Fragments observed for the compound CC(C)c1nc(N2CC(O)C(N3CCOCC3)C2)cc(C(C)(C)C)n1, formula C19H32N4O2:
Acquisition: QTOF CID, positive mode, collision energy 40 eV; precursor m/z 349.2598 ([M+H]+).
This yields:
Tall [> 30 %] | 349.260 [C19H33N4O2+]
Medium [5–30 %] | 194.166 [C11H20N3+], 262.192 [C15H24N3O+], 305.234 [C17H29N4O+], 206.166 [C12H20N3+], 112.076 [C6H10NO+]
Short [≤ 5 %] | 246.197 [C15H24N3+], 236.176 [C13H22N3O+]
CCS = 195.4
